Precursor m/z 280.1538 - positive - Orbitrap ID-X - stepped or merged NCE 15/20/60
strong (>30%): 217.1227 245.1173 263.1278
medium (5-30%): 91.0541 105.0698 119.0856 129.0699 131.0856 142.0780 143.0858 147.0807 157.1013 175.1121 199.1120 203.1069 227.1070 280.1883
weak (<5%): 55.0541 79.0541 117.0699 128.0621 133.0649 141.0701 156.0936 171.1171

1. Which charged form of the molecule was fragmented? [M+NH4]+
2. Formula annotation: C15H18O4
3. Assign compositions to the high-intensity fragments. 263.1278 C15H19O4+, 245.1173 C15H17O3+, 227.1070 C15H15O2+, 217.1227 C14H17O2+, 203.1069 C13H15O2+
4. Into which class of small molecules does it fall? Terpene lactones
5. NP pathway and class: Terpenoids > Sesquiterpenoids > Guaiane sesquiterpenoids
6. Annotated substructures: lactone
7. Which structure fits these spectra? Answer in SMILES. C=C1C(=O)OC2C1CCC(C)=C1CCC(=O)OC12C
8. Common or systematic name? Psilostachyin B
9. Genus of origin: Ambrosia
